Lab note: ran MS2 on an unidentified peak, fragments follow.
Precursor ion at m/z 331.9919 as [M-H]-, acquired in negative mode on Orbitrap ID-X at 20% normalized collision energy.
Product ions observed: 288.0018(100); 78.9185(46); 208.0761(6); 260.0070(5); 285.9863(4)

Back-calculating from [M-H]-, 331.9919 + 1.0073 yields a neutral mass of 332.9992 Da.
Allowing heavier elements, C15H12BrNO3 fits at -2.6 ppm (RDBE 10).
Fragment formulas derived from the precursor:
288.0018 C14H11BrNO-, loss of carbon dioxide (CO2)
285.9863 C14H9BrNO-, loss of formic acid (or H2O + CO) (CH2O2)
260.0070 C13H11BrN-, loss of C2O3
208.0761 C14H10NO-, loss of CHBrO2
78.9185 Br-, loss of C15H11NO3; bromide
The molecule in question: Bromfenac (C15H12BrNO3), SMILES Nc1c(CC(=O)O)cccc1C(=O)c1ccc(Br)cc1.
What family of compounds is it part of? Benzenoids > Benzene and substituted derivatives > Benzophenones
